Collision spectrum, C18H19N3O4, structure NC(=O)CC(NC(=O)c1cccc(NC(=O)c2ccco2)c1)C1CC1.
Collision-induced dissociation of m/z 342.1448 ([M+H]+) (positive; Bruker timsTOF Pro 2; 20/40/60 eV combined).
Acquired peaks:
strong (>30%): 95.014 130.066 186.053 214.050 283.106
medium (5-30%): 65.038 95.049 158.061 159.055 325.118
